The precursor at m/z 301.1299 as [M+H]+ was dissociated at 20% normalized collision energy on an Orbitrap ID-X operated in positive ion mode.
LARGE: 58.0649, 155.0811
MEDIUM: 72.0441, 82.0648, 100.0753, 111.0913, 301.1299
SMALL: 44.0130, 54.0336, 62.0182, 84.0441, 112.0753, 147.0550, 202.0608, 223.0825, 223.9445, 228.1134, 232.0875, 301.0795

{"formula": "C15H16N4O3", "smiles": "N1(C(=O)c2nnc(-c3ccccc3)o2)CC(C(=O)NCC)C1"}
